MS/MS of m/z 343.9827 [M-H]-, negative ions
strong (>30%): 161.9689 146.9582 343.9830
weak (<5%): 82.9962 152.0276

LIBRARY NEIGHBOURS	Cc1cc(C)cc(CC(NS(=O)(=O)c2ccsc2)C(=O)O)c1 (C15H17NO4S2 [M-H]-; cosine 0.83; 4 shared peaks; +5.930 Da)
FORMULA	C13H12ClNO4S2
PRECURSOR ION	C13H11ClNO4S2-
FRAGMENTS	161.9689 C4H4NO2S2-, 146.9582 C4H3O2S2-
NAME	3-(3-chlorophenyl)-3-(thiophene-3-sulfonamido)propanoic acid
SMILES	O=C(O)CC(NS(=O)(=O)c1ccsc1)c1cccc(Cl)c1
INSTRUMENT	Bruker timsTOF Pro 2
COLLISION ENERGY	20 eV
CCS	170.5
